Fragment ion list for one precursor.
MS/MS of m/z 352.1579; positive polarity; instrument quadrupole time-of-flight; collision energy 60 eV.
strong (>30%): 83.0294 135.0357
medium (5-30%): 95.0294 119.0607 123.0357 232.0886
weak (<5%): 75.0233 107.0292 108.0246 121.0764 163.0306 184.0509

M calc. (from [M+H]+): 352.1579 - 1.0073 = 351.1506 Da
Accurate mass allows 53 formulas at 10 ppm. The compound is C19H18FN5O (+3.1 ppm, 13 rings plus double bonds).
Peak-by-peak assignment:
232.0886 C12H11FN3O+, loss of C7H8N2
119.0607 C7H7N2+, loss of C12H12FN3O
95.0294 C6H4F+, loss of C13H15N5O
Each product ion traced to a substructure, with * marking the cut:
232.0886 *C(=O)c1nc(CCC)n(-c2ccccc2F)n1
119.0607 *N1CCc2cnccc21
95.0294 *c1ccccc1F
The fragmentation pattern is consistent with CCCc1nc(C(=O)N2CCc3cnccc32)nn1-c1ccccc1F, formula C19H18FN5O.
